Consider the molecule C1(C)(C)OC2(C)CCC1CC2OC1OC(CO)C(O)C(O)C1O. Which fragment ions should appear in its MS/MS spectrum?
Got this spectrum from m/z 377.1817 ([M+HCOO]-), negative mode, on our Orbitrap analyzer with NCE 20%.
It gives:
44.9978	100 CHO2-
293.0652	6
331.1743	6 C16H27O7-
377.1798	12
